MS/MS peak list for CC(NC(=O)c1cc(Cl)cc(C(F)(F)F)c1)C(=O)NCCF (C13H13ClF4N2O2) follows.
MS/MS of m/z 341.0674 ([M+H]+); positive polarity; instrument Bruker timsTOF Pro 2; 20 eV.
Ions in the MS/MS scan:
206.9826	303
250.0249	999
278.0196	156
